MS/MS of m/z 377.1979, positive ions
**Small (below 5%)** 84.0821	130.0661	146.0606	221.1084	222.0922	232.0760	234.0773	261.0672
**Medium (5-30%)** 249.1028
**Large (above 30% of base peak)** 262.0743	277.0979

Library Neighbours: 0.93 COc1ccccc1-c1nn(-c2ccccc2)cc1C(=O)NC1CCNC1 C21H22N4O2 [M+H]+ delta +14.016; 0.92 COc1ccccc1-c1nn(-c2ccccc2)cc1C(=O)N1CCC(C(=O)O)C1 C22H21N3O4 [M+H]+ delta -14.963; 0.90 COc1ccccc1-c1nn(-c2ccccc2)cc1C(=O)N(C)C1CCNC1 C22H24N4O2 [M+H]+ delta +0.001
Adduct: [M+H]+
Neutral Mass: 376.1899
Formula: C22H24N4O2
Fragments: 277.0979 C17H13N2O2+; 262.0743 C16H10N2O2+; 249.1028 C16H13N2O+
Smiles: c1cccc(OC)c1-c1nn(-c2ccccc2)cc1C(=O)NCC1CCCN1
Instrument: Bruker timsTOF Pro 2
Collision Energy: 40 eV
Ccs: 196.7
